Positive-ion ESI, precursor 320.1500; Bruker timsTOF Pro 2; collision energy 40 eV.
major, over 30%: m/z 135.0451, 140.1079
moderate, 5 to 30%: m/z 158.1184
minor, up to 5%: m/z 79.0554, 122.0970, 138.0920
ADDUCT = [M+H]+
FORMULA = C17H21NO5
SMILES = O=C(O)CCC1CCCCN1C(=O)Cc1ccc2c(c1)OCO2
NAME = 3-{1-[2-(1,3-dioxaindan-5-yl)acetyl]piperidin-2-yl}propanoic acid
